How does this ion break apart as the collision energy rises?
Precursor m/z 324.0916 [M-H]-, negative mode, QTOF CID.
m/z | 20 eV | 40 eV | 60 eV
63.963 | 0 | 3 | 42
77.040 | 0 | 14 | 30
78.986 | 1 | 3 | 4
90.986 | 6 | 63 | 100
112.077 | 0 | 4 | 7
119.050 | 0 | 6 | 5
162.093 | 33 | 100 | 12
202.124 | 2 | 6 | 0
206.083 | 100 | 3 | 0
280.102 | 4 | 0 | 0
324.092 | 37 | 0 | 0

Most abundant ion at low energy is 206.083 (C11H12NO3-); at high energy it is 90.986 (C2H3O2S-).
Which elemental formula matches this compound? C15H19NO5S
Deduced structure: CCCN(C(=O)c1cccc(C(=O)O)c1)C1CCS(=O)(=O)C1
